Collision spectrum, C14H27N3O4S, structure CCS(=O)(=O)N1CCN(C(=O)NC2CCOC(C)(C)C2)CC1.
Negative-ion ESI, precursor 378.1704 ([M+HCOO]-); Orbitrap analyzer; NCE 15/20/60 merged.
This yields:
mz,intensity,formula
378.171,2,
332.165,13,C14H26N3O4S-
177.070,8,C6H13N2O2S-
149.038,2,C4H9N2O2S-
85.076,3,C4H9N2-
44.998,100,
